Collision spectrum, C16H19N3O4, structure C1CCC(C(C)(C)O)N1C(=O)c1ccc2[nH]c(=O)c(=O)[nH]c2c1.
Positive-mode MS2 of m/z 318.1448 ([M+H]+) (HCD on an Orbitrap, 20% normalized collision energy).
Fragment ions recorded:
mz|norm. int.
112.1121|0.79
189.0297|1.00
300.1349|0.98
